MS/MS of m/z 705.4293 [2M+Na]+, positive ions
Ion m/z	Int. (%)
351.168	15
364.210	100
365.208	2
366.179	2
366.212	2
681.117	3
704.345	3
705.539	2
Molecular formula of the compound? C18H31NO5
Instrument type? Bruker timsTOF Pro 2
Which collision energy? 20 eV
CCS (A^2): 253.6
